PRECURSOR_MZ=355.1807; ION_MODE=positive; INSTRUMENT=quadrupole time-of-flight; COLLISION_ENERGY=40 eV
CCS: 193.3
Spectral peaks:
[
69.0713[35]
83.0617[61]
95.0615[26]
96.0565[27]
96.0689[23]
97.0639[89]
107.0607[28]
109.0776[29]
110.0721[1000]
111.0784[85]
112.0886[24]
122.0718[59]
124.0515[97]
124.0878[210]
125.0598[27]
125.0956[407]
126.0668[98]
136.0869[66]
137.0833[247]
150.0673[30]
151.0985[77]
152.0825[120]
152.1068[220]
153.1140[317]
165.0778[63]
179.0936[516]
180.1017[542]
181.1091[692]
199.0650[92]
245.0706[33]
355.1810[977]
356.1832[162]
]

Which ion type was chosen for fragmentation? [M+H]+
MolecularFormula: C16H26N4O3S
What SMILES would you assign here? Cn1cc(N2CCN(S(=O)(=O)CC3(C)CCCCC3)CC2=O)cn1
Identify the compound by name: 1-(1-methyl-1H-pyrazol-4-yl)-4-[(1-methylcyclohexyl)methanesulfonyl]piperazin-2-one
